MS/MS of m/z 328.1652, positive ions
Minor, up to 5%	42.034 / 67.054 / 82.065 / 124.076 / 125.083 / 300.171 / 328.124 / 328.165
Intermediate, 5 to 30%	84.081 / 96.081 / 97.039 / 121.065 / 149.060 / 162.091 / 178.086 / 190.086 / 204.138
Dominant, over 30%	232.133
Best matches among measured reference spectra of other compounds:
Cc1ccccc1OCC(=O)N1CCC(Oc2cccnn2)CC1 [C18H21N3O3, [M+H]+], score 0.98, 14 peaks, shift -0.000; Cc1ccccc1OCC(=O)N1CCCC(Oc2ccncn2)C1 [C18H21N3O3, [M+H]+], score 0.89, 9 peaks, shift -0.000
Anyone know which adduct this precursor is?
[M+H]+
What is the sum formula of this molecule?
C18H21N3O3
Which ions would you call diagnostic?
84.081 = tetrahydropyridinium (piperidine type)
Structure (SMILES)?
Cc1cccc(OCC(=O)N2CCC(Oc3cnccn3)CC2)c1
MS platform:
Orbitrap ID-X
CE:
20% (normalized)
